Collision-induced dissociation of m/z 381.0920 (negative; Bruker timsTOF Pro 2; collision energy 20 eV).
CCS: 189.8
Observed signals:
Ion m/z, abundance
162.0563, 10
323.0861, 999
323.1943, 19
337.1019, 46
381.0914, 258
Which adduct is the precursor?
[M-H]-
Exact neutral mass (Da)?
382.0987
Formulas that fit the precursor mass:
C20H18N2O4S (+1.4 ppm), C18H23O5PS (-2.9 ppm), C16H11F5N6 (+7.2 ppm), C11H21F3N2O7S (-7.5 ppm); 170 CHNOPSFCl formulas within 10 ppm
What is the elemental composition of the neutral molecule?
C20H18N2O4S
Which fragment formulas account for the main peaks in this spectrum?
337.1019 C19H17N2O2S-; 323.0861 C18H15N2O2S-
SMILES:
Cc1cc(OCC(=O)O)ccc1NC(=O)Cc1csc(-c2ccccc2)n1
